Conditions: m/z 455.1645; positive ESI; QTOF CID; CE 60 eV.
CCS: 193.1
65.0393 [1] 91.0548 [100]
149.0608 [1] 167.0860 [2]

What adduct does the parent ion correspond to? [M+H]+. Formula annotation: C24H26N2O5S. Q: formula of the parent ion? C24H27N2O5S+. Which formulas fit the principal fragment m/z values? 91.0548 C7H7+. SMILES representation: COc1cc(CN(C)C(=O)c2ccccc2NS(C)(=O)=O)ccc1OCc1ccccc1.
